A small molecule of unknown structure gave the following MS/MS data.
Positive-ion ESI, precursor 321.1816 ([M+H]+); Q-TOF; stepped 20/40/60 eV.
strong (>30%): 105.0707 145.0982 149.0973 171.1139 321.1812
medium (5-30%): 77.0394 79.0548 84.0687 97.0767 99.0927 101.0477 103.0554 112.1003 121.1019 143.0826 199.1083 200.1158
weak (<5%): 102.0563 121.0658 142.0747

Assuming [M+H]+, subtracting the adduct gives 321.1816 - 1.0073 = 320.1743 Da for the neutral.
The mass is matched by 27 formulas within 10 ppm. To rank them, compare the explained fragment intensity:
C17H24N2O4 +2.2 ppm, 100%
C10H24N8O2S +0.1 ppm, 97%
C11H25N6O3P +5.5 ppm, 97%
C10H21FN8O3 +7.1 ppm, 97%
The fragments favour C17H24N2O4 (+2.2 ppm; RDBE 7).
What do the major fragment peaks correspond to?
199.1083 C9H15N2O3+, loss of C8H10O
171.1139 C8H15N2O2+, loss of C9H10O2
149.0973 C10H13O+, loss of C7H12N2O3
145.0982 C6H13N2O2+, loss of C11H12O2
143.0826 C6H11N2O2+, loss of C11H14O2
121.1019 C9H13+, loss of C8H12N2O4
105.0707 C8H9+, loss of C9H16N2O4
99.0927 C5H11N2+, loss of C12H14O4
77.0394 C6H5+, loss of C11H20N2O4; phenyl
Explained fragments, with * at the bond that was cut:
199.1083 *C(C)C(=O)N1CCN(CC(=O)O)CC1
171.1139 *CN1CCN(C(=O)C(C)O*)CC1
149.0973 *C(C)Oc1cc(C)ccc1C
145.0982 *N1CCN(CC(=O)O)CC1
Match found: C17H24N2O4 / Cc1ccc(C)c(OC(C)C(=O)N2CCN(CC(=O)O)CC2)c1
